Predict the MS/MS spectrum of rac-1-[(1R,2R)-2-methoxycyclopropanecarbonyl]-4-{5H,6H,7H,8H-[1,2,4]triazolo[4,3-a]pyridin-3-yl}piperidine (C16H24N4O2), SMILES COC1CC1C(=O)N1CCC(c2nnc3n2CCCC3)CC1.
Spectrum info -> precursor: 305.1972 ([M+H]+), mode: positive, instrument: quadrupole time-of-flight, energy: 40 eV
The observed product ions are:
71.0492(71) C4H7O+;
82.0653(73) C5H8N+;
99.0444(66) C5H7O2+;
122.0965(79) C8H12N+;
124.0873(214) C6H10N3+;
150.1032(59) C8H12N3+;
190.1343(149) C11H16N3+;
205.1453(120) C11H17N4+;
207.1612(1000) C11H19N4+;
287.1866(66) C16H23N4O+;
305.1973(92) C16H25N4O2+
